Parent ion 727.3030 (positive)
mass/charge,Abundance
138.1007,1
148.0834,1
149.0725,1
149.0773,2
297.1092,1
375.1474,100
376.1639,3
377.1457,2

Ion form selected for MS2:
[2M+Na]+
Deduce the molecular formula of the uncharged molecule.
C16H24N4O3S
Give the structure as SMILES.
CN(C)c1ncccc1C(=O)N1CC(S(=O)(=O)NC2CCCC2)C1
Instrument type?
Bruker timsTOF Pro 2
Energy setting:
60 eV
Collision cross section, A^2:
257.0
